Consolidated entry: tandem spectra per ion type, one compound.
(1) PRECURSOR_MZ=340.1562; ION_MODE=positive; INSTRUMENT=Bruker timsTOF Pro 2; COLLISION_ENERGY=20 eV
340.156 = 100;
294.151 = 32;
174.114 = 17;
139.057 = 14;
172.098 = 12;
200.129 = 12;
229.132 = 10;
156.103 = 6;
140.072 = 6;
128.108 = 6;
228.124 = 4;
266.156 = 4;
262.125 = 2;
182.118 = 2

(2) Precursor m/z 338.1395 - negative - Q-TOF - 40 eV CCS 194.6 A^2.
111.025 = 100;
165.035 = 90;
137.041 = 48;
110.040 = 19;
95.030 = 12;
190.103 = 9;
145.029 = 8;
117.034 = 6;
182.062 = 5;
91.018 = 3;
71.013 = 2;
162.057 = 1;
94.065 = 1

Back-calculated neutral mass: 339.1489 from 340.1562 as [M+H]+, 339.1468 from 338.1395 as [M-H]-.
What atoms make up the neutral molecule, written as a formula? C17H22FNO5
Can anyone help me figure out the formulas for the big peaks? from the [M-H]- precursor, 190.103 C12H13FN-, 165.035 C9H6FO2-, 137.041 C8H6FO-, 111.025 C6H4FO-, 95.030 C6H4F-
Proposed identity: 1-[2-(3-fluorophenoxy)propanoyl]-4-(methoxymethyl)piperidine-4-carboxylic acid
Assigned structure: COCC1(C(=O)O)CCN(C(=O)C(C)Oc2cccc(F)c2)CC1
